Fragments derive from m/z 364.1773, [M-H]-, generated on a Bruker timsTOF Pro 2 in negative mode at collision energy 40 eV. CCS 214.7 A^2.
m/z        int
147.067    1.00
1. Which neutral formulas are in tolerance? C16H28FNO7 (-1.1 ppm), C20H23N5O2 (-1.6 ppm), C15H23F4N5O (+1.9 ppm), C12H27F4N5OS (-7.3 ppm), C12H28ClN9S (-8.5 ppm); 41 CHNOPSFCl formulas within 10 ppm
2. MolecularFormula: C20H23N5O2
3. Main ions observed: 147.067 C7H7N4-
4. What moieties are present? methoxy, urea, benzene ring, pyridine, pyrrolidine
5. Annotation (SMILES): COc1cccc(CC2CCCN2C(=O)Nc2ccc3nc(C)nn3c2)c1
